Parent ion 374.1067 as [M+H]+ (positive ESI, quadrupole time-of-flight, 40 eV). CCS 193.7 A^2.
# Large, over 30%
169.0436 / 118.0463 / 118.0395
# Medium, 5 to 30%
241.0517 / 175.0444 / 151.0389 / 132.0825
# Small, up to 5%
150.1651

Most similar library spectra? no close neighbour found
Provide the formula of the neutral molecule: C19H19NO5S
Structure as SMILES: CS(=O)(=O)Cc1cccc(C(=O)N2Cc3ccccc3CC2C(=O)O)c1
What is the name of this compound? 2-[3-(methanesulfonylmethyl)benzoyl]-1,2,3,4-tetrahydroisoquinoline-3-carboxylic acid
